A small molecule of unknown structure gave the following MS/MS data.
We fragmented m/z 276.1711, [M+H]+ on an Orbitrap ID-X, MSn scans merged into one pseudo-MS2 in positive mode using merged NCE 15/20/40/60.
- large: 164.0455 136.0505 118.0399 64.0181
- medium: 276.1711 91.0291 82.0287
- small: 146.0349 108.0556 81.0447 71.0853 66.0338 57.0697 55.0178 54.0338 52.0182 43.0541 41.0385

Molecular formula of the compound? C15H21N3O2. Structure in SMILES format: CCCCC(CC)COC(=O)c1ncnc2[nH]ccc12.
